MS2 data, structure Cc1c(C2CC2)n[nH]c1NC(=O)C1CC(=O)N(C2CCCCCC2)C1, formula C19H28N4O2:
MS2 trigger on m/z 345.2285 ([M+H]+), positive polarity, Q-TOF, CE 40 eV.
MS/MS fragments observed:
x: [192.114, 220.109, 138.104, 174.103, 126.129, 231.125, 249.135, 97.102, 202.098, 232.109, 192.077, 204.114]
intensity: [100, 99, 53, 47, 24, 20, 11, 10, 8, 8, 5, 5]
